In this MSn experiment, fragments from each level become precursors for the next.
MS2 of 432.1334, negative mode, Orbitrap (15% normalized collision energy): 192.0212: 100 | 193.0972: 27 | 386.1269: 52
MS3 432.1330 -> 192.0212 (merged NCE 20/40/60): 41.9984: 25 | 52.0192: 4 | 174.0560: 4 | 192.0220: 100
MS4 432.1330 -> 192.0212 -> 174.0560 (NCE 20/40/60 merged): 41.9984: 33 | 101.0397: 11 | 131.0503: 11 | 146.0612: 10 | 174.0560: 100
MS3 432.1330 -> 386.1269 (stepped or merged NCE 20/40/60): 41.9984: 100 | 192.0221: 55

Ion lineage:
C21H23ClN3O5- -(CH2O2)-> C20H21ClN3O3-
Q: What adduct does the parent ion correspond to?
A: [M+HCOO]-
Q: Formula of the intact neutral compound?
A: C20H22ClN3O3
Q: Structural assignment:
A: O=C(NC1CC(=O)N(c2ccc(Cl)cc2)C1)N(CCO)Cc1ccccc1
